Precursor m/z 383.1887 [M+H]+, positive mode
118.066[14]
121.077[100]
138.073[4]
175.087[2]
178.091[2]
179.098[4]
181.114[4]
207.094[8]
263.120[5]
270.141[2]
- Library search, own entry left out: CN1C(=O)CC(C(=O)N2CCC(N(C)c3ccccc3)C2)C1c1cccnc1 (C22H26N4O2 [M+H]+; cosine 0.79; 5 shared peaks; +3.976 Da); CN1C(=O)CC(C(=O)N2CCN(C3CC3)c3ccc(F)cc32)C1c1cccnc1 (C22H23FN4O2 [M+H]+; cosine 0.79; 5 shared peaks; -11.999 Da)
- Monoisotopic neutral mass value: 382.1805
- Formula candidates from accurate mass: C22H27N2O2P (+1.1 ppm), C13H30N6O3S2 (-1.7 ppm), C21H23FN4O2 (+2.4 ppm), C21H31FOS2 (+3.6 ppm), C14H28F2N6S2 (+7.7 ppm); 77 CHNOPSFCl formulas within 10 ppm
- Which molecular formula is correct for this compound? C21H23FN4O2
- Peak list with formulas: 263.120 C14H16FN2O2+; 207.094 C11H12FN2O+; 181.114 C10H14FN2+
- Which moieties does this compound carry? amide, lactam, aniline nitrogen, benzene ring, pyridine, piperazine, aryl fluoride
- Give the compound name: rac-(4R,5R)-4-[4-(2-fluorophenyl)piperazine-1-carbonyl]-1-methyl-5-(pyridin-3-yl)pyrrolidin-2-one
- Report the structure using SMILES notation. CN1C(=O)CC(C(=O)N2CCN(c3ccccc3F)CC2)C1c1cccnc1
- Instrument: Bruker timsTOF Pro 2
- Energy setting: 40 eV
- Collision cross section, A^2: 194.3
